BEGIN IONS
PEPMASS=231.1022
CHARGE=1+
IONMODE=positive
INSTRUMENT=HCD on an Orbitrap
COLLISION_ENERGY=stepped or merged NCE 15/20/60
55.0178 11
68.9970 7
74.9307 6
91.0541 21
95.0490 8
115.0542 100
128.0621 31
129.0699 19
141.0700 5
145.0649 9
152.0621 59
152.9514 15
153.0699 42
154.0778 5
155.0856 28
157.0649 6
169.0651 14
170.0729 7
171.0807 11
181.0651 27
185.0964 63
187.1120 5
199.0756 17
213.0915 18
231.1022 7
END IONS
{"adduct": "[M+H]+", "neutral_mass": "230.0943", "precursor_ion": "C14H15O3+", "fragments": "185.0964 C13H13O+, 181.0651 C13H9O+, 155.0856 C12H11+, 153.0699 C12H9+, 152.0621 C12H8+, 128.0621 C10H8+, 115.0542 C9H7+, 91.0541 C7H7+", "neutral_losses": "CH2O2 (formic acid (or H2O + CO)) to 185.0964", "diagnostic_ions": "91.0541 = benzyl/tropylium", "formula": "C14H14O3", "rdbe": "8", "class": "Phenylpropanoids and polyketides > Kavalactones", "np_class": "Shikimates and Phenylpropanoids; Styrylpyrones; Kavalactones and derivatives", "groups": "lactone, methoxy, benzene ring", "smiles": "COC1=CC(=O)OC(C=Cc2ccccc2)C1", "name": "Kawain", "reported_from": "Piper methysticum, Piper majusculum and 4 more"}
